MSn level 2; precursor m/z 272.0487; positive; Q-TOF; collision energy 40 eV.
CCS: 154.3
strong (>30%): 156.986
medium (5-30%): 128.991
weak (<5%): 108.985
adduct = [M+H]+
candidate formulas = C12H11ClFNO3 (+1.0 ppm), C11H8F3N3S (+8.6 ppm), C9H9N3O7 (-9.7 ppm); 32 CHNOPSFCl formulas within 10 ppm
formula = C12H11ClFNO3
fragments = 156.986 C7H3ClFO+; 128.991 C6H3ClF+
groups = carboxylic acid; amide; benzene ring; pyrrolidine; aryl fluoride; aryl chloride
smiles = O=C(O)C1CCCN1C(=O)c1cc(Cl)ccc1F
